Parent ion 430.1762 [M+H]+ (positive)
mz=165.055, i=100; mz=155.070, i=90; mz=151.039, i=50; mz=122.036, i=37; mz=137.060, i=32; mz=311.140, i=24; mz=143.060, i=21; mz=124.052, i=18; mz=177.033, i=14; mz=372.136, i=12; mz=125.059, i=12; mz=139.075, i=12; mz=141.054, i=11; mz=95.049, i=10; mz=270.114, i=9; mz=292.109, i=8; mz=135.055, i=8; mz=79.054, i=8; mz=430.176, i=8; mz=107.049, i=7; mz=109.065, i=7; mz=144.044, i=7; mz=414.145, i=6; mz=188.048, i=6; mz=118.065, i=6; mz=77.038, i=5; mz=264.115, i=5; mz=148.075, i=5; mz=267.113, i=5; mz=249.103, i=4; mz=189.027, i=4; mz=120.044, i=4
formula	C25H23N3O4
fragments	270.114 C16H16NO3+; 165.055 C9H9O3+; 151.039 C8H7O3+; 143.060 C9H7N2+; 139.075 C8H11O2+; 137.060 C8H9O2+; 125.059 C7H9O2+; 95.049 C6H7O+
groups	amide, methoxy, benzene ring, pyrimidine
smiles	COc1cc(OC)cc(C(=O)Nc2ccc(-n3c(C)nc4ccccc4c3=O)cc2C)c1
instrument	Orbitrap ID-X
collision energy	60% (normalized)
